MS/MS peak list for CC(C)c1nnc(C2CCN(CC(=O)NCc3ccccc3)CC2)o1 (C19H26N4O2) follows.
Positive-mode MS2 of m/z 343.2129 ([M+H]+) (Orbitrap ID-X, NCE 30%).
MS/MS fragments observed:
208.1444:100 343.2123:21 287.1505:9 96.0806:9 243.1603:4 119.0852:2 180.0994:2
